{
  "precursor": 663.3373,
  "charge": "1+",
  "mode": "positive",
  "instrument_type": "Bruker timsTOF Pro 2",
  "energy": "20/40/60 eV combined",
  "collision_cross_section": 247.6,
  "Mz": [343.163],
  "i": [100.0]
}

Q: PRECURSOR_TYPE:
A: [2M+Na]+
Q: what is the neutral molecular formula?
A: C17H24N2O4
Q: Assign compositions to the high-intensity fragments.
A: 343.163 C17H24N2NaO4+
